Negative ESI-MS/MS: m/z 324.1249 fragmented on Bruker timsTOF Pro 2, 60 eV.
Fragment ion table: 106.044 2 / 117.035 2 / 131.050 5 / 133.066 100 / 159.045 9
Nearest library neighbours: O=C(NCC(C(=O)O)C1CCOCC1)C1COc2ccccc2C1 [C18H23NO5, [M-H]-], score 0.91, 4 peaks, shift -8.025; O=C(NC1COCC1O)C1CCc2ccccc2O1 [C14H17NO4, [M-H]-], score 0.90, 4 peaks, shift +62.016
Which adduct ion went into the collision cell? [M-H]-
Monoisotopic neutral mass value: 325.1314
Identify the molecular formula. C19H19NO4
Structure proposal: CN(Cc1ccc(C(=O)O)cc1)C(=O)C1CCOc2ccccc21
What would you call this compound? 4-{[1-(3,4-dihydro-2H-1-benzopyran-4-yl)-N-methylformamido]methyl}benzoic acid
